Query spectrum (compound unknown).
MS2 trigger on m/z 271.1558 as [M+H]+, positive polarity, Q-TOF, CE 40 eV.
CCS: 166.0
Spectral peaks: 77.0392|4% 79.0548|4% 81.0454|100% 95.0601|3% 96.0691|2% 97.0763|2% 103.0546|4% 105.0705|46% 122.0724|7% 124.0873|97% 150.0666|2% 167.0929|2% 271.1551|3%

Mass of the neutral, [M+H]+ basis: 271.1558 - 1.0073 = 270.1485 Da
Formula: C15H18N4O, +1.7 ppm, RDBE 9 (one of 16 candidates at 10 ppm).
Peak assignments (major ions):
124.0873 C6H10N3+, loss of C9H9NO
122.0724 C6H8N3+, loss of C9H11NO
105.0705 C8H9+, loss of C7H10N4O
103.0546 C8H7+, loss of C7H12N4O
81.0454 C4H5N2+, loss of C11H14N2O
79.0548 C6H7+, loss of C9H12N4O
77.0392 C6H5+, loss of C9H14N4O; phenyl
Name: N-[(1R)-1-phenylethyl]-5H,6H,7H,8H-imidazo[1,5-a]pyrazine-7-carboxamide; Formula: C15H18N4O; SMILES: c1cccc(C(C)NC(=O)N2CCn3cncc3C2)c1
